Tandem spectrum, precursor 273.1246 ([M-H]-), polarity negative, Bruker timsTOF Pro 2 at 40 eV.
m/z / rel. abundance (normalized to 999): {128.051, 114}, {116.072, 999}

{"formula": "C15H18N2O3", "np_class": "Amino acids and Peptides; Small peptides; Dipeptides", "smiles": "C(=O)(O)C(NC(=O)Cc1c[nH]c2ccccc12)C(C)C", "name": "2-[2-(1H-indol-3-yl)acetamido]-3-methylbutanoic acid", "reported_from": "Solanum lycopersicum"}
